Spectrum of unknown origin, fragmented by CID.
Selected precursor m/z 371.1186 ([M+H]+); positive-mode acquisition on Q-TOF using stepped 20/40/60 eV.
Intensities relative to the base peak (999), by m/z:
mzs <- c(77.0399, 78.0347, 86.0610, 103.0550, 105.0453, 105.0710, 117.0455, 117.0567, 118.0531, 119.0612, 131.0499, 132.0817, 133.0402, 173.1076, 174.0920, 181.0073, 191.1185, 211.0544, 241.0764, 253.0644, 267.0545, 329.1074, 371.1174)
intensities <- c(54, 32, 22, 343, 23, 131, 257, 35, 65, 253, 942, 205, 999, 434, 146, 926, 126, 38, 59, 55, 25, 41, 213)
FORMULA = C18H18N4O3S
SMILES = O=C1CC(c2ccccc2)N(S(=O)(=O)c2c[nH]c3ncccc23)CCN1
